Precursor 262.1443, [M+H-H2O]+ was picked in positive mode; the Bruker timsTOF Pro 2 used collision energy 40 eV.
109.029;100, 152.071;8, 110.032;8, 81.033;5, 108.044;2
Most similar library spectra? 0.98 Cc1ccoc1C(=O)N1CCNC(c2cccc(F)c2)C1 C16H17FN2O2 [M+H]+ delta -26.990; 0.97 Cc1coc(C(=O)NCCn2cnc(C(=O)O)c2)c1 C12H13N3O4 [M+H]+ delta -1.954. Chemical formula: C15H21NO4. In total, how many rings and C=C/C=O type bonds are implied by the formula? 6. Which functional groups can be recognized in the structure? amide; alcohol; morpholine; furan. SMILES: c1(C(=O)N2CCOCC2C2CCCC2O)coc(C)c1.
